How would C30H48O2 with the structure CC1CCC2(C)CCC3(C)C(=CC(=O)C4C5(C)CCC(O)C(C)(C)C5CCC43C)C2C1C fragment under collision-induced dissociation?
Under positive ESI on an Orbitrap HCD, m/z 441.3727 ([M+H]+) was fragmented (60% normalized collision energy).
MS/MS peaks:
strong (>30%): 69.069 81.069 95.085 107.085 109.101 121.101 135.116 149.096
